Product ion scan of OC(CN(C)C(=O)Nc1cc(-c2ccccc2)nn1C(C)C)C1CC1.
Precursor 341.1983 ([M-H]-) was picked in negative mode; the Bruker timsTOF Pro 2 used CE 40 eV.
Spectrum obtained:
   m/z (Th)  I(rel) [%]
-----------------------
   112.0769           3
   158.0724         100
   184.0517          42
   200.1190           4
   229.1094           6
   271.1565           5
